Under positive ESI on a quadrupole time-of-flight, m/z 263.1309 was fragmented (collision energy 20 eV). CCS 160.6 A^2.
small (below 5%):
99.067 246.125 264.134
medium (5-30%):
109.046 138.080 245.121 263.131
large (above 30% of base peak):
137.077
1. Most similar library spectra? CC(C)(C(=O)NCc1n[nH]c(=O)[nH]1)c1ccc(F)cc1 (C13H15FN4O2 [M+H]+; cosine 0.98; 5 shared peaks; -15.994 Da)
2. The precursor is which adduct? [M+H]+
3. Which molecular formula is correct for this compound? C13H15FN4O
4. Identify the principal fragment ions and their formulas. 245.121 C13H14FN4+; 137.077 C9H10F+; 109.046 C7H6F+; 99.067 C3H7N4+
5. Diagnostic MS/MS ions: 109.046 = fluorobenzyl
6. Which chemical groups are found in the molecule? amide, benzene ring, aryl fluoride
7. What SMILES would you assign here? c1(C(C)(C)C(=O)NCc2nnc[nH]2)ccccc1F
